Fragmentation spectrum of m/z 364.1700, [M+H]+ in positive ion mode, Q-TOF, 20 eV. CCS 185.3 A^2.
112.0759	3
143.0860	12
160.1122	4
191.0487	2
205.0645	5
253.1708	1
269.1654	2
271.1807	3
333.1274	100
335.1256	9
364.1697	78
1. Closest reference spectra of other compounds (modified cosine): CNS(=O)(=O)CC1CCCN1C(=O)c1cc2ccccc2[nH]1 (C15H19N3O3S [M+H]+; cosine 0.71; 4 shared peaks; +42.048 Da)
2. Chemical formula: C18H25N3O3S
3. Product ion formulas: 333.1274 C17H21N2O3S+; 160.1122 C11H14N+; 143.0860 C11H11+
4. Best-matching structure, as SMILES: CNS(=O)(=O)N1CCC(C(=O)N2CC3CCC2c2ccccc23)CC1
5. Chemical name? 4-[(1S,8S)-9-azatricyclo[6.2.2.0,2,7]dodeca-2,4,6-triene-9-carbonyl]-N-methylpiperidine-1-sulfonamide
